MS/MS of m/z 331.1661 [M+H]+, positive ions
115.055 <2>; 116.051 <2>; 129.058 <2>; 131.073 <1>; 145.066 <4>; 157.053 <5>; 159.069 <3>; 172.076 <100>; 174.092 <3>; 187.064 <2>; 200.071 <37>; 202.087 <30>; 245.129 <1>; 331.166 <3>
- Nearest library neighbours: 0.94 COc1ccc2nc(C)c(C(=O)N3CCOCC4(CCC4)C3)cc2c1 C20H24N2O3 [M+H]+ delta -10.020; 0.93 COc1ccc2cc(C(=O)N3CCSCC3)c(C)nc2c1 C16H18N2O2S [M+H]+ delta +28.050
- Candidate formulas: C11H28ClN4O3P (+0.2 ppm), C16H27O5P (-2.4 ppm), C18H22N2O4 (+2.6 ppm), C18H22F4O (-5.6 ppm); 48 CHNOPSFCl formulas within 10 ppm
- From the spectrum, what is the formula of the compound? C18H22N2O4
- Name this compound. methyl 3-[N-ethyl-1-(6-methoxy-2-methylquinolin-3-yl)formamido]propanoate
- Canonical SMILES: c1(C)nc2ccc(OC)cc2cc1C(=O)N(CC)CCC(=O)OC
- Instrument: Bruker timsTOF Pro 2
- Which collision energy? 40 eV
- Collision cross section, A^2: 178.9
